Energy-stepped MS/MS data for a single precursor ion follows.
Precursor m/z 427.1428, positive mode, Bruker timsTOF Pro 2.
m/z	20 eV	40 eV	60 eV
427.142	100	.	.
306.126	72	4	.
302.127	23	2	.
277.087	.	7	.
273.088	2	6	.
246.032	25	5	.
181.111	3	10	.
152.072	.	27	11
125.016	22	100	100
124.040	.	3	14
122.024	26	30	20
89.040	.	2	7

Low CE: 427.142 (C23H24ClN2O4+) most intense. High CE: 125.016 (C7H6Cl+) most intense.
Adduct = [M+H]+
Fragments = 246.032 C13H9ClNO2+; 152.072 C8H10NO2+; 125.016 C7H6Cl+; 124.040 C6H6NO2+; 122.024 C6H4NO2+
Formula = C23H23ClN2O4
Smiles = CCOc1ccc(OCC)c(NC(=O)c2ccc(=O)n(Cc3ccccc3Cl)c2)c1
